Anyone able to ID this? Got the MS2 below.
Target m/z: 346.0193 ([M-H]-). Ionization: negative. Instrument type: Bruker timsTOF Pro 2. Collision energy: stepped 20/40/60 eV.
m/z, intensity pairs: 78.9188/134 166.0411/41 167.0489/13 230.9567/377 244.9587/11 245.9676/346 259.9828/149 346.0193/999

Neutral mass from [M-H]-: 346.0193 + 1.0073 = 347.0266 Da.
Elemental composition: C15H14BrN3O2, -1.0 ppm, RDBE 10.
Interpretation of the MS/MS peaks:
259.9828 C11H7BrN3-, loss of C4H6O2
245.9676 C10H5BrN3-, loss of C5H8O2
230.9567 C10H4BrN2-, loss of C5H9NO2
166.0411 C10H4N3-, loss of C5H9BrO2
78.9188 Br-, loss of C15H13N3O2; bromide
Suggested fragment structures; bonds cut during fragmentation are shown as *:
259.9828 *CNc1c(C#N)cnc2c(Br)cccc12
245.9676 *Nc1c(C#N)cnc2c(Br)cccc12
230.9567 *c1c(C#N)cnc2c(Br)cccc12
166.0411 *Nc1c(C#N)cnc2c(*)cccc12
So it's c1(NCC2(O)CCOC2)c(C#N)cnc2c(Br)cccc12, which fits C15H14BrN3O2.
